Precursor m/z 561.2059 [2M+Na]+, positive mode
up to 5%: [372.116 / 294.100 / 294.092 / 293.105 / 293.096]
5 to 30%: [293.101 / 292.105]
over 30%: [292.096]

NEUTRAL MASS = 269.1086
FORMULA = C13H19NO3S
INSTRUMENT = Bruker timsTOF Pro 2
COLLISION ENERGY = 20 eV
CCS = 234.8
